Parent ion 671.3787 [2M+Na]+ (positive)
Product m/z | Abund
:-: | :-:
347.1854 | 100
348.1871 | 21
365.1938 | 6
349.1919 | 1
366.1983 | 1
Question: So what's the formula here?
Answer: C19H24N4O
Question: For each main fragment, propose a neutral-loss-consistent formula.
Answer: 347.1854 C19H24N4NaO+
Question: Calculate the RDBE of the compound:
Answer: 10
Question: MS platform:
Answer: Bruker timsTOF Pro 2
Question: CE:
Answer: 40 eV
Question: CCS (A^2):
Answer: 270.2
